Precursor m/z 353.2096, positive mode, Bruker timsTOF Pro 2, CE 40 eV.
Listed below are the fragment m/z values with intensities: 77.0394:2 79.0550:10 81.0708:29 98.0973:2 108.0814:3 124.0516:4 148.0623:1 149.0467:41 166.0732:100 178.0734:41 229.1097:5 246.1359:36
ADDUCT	[M+H]+
FORMULA	C19H24N6O
SMILES	Cc1ccccc1NC1(CNc2nc3c(cnn3C)c(=O)[nH]2)CCCC1
NAME	1-methyl-6-[({1-[(2-methylphenyl)amino]cyclopentyl}methyl)amino]-1H,4H,5H-pyrazolo[3,4-d]pyrimidin-4-one
